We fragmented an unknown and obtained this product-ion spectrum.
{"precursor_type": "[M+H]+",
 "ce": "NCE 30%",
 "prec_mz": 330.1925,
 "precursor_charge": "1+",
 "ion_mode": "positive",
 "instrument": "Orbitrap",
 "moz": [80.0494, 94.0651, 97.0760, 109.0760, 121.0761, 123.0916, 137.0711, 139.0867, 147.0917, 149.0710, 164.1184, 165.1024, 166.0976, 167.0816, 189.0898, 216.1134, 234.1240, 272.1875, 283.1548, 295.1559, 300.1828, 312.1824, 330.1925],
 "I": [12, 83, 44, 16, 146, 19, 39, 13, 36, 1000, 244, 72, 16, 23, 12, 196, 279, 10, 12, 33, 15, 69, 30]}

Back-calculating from [M+H]+, 330.1925 - 1.0073 yields a neutral mass of 329.1852 Da.
14 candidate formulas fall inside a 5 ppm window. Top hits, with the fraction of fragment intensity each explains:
C17H23N5O2 +0.1 ppm, 99%
C12H24ClN9 +2.7 ppm, 93%
C11H29Cl2N7 -2.8 ppm, 47%
C14H24FN5O3 -3.3 ppm, 78%
C15H28N3O3P -4.9 ppm, 74%
A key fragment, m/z 312.1824, matches C17H22N5O+ derived from C17H23N5O2 and has no counterpart in C12H24ClN9.
C17H23N5O2 was retained as the molecular formula: +0.1 ppm, RDBE 9, best fragment agreement.
Subformula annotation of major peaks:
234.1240 C12H16N3O2+, loss of C5H8N2
216.1134 C12H14N3O+, loss of C5H10N2O
165.1024 C9H13N2O+, loss of C8H11N3O
164.1184 C9H14N3+, loss of C8H10N2O2
149.0710 C8H9N2O+, loss of C9H15N3O
121.0761 C7H9N2+, loss of C10H15N3O2
94.0651 C6H8N+, loss of C11H16N4O2
With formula C17H23N5O2, the structure that explains the spectrum is Cc1c(C2OCCC2NC(=O)c2ccnc(N(C)C)c2)cnn1C.
